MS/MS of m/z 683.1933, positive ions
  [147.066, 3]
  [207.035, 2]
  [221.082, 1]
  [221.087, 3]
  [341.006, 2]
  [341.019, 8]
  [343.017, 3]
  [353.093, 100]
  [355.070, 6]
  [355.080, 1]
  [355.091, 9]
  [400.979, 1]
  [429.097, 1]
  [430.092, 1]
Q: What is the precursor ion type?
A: [2M+Na]+
Q: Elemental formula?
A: C17H18N2O3S
Q: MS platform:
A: Bruker timsTOF Pro 2
Q: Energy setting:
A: 40 eV
Q: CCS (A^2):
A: 240.0
